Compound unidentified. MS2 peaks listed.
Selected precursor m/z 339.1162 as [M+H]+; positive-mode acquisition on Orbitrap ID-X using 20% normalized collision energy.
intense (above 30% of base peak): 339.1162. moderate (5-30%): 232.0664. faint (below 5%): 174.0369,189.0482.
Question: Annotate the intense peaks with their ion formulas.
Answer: 232.0664 C12H12N2OS+
Question: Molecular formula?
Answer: C19H18N2O2S
Question: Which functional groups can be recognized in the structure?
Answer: amide, benzene ring, pyridine, thiophene
Question: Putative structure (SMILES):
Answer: Cc1ccccc1OCC(=O)NCc1cncc(-c2ccsc2)c1
